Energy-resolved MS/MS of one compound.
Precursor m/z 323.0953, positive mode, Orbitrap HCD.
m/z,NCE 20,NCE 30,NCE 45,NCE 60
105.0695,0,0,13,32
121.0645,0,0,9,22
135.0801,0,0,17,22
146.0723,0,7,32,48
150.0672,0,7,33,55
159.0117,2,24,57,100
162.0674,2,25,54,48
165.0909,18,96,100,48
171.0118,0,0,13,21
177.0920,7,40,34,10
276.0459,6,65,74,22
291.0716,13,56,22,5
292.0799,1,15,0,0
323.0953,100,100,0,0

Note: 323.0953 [C16H17ClFN2O2+] is the top peak at low CE, replaced by 159.0117 [C6H5ClFN2+] once the energy is high.
What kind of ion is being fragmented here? [M+H]+
What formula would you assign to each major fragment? 292.0799 C15H14ClFN2O+; 291.0716 C15H13ClFN2O+; 276.0459 C14H10ClFN2O+; 177.0920 C11H13O2+; 171.0118 C7H5ClFN2+; 165.0909 C10H13O2+; 159.0117 C6H5ClFN2+; 135.0801 C9H11O+
Best-fit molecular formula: C16H16ClFN2O2
Canonical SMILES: COc1cc2c(cc1OC)CN(c1ncc(Cl)cc1F)CC2
